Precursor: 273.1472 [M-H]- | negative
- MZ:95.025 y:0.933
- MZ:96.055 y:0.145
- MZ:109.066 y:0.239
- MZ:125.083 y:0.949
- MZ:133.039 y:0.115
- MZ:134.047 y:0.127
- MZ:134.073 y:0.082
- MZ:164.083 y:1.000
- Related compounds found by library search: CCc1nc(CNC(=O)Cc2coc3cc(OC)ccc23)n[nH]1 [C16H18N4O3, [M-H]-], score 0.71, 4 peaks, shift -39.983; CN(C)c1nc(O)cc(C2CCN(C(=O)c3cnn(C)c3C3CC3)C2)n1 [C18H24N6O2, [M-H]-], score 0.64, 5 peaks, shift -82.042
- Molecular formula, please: C13H18N6O
- Assigned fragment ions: 164.083 C8H10N3O-; 134.073 C7H8N3-; 133.039 C7H5N2O-; 125.083 C5H9N4-; 96.055 C4H6N3-; 95.025 C4H3N2O-
- Assigned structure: CCc1nc(CN2CCCC2c2ccc(O)nn2)n[nH]1
- Which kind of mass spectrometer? Bruker timsTOF Pro 2
- CE: 40 eV
- CCS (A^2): 167.8
